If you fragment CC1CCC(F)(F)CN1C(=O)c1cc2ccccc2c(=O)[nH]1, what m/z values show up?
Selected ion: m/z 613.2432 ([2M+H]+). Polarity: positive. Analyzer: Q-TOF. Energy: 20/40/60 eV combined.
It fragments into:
m/e = 89.039 144.045 172.040 307.125
Rel. Int. = 2.0 13.6 30.8 100.0
ann = - [C9H6NO+] [C10H6NO2+] [C16H17F2N2O2+]
Collision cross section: 243.4
